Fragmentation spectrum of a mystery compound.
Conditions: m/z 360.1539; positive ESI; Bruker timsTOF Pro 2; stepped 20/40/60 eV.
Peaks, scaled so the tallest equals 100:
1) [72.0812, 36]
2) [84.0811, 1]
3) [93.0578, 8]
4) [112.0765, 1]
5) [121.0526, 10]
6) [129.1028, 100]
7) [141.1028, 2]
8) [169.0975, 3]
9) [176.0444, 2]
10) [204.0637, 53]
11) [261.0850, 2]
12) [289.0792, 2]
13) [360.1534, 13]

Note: [M+H]+ assumed; M = 360.1539 - 1.0073 = 359.1466 Da.
Of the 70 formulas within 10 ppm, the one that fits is C16H20F3N3O3 (+2.6 ppm, RDBE 7).
So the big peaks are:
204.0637 C9H9F3NO+, loss of C7H12N2O2
129.1028 C6H13N2O+, loss of C10H8F3NO2
121.0526 C7H7NO+, loss of C9H14F3N2O2
93.0578 C6H7N+, loss of C10H14F3N2O3
72.0812 C4H10N+, loss of C12H11F3N2O3
Candidate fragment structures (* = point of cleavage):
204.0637 *CNc1cccc(OCC(F)(F)F)c1
129.1028 *NCC(=O)N1CCCC1
93.0578 *Nc1cccc(*)c1
72.0812 *N1CCCC1
Result: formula C16H20F3N3O3, SMILES O=C(CNc1cccc(OCC(F)(F)F)c1)NCC(=O)N1CCCC1
